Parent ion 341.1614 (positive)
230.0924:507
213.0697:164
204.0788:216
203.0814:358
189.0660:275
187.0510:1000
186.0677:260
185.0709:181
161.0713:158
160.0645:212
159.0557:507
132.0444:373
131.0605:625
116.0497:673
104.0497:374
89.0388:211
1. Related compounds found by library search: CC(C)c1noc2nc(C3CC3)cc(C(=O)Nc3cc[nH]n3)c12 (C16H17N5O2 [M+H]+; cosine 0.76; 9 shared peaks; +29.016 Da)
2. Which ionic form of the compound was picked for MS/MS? [M+H]+
3. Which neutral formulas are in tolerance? C18H20N4O3 (+1.7 ppm), C10H21F5N4O3 (+2.2 ppm), C13H21ClN8O (+4.2 ppm), C13H29ClN4S2 (+5.6 ppm); 49 CHNOPSFCl formulas within 10 ppm
4. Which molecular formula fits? C18H20N4O3
5. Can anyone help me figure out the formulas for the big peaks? 187.0510 C10H7N2O2+; 159.0557 C9H7N2O+; 131.0605 C8H7N2+
6. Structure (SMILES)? Cc1noc(C)c1NC(=O)c1cc(C2CC2)nc2onc(C(C)C)c12
7. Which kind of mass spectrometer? Bruker timsTOF Pro 2
8. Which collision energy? 40 eV
9. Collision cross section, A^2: 178.9
